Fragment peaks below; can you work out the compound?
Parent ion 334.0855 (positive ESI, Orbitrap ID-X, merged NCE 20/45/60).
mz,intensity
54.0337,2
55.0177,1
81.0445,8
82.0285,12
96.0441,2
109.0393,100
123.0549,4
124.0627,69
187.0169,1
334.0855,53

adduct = [M+H]+
neutral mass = 333.0783
precursor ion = C15H16N3O4S+
fragments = 124.0627 C6H8N2O+, 123.0549 C6H7N2O+, 109.0393 C5H5N2O+, 81.0445 C4H5N2+
formula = C15H15N3O4S
rdbe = 10
groups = lactam, methoxy, aniline nitrogen, sulfonamide, benzene ring, pyridine
smiles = COc1ccc(NS(=O)(=O)c2ccc3c(c2)CC(=O)N3C)cn1
